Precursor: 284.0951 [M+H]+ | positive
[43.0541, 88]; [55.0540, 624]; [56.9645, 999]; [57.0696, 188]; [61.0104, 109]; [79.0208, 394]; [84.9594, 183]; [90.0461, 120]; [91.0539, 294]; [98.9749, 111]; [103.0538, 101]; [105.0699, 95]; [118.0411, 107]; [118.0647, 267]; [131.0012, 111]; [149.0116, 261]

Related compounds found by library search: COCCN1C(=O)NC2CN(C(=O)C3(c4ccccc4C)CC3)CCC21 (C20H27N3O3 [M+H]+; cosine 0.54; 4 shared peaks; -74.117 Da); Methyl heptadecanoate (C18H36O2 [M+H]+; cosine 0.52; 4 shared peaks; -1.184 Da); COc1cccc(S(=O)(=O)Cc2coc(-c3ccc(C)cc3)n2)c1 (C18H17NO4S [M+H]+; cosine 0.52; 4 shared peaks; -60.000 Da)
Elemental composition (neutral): C13H17NO4S
Substructure-indicative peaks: 91.0539 = benzyl/tropylium; 57.0696 = butyl cation
Please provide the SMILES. O=C(O)c1cccc(CCNS(=O)(=O)CC2CC2)c1
MS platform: Orbitrap ID-X
Collision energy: 60% (normalized)
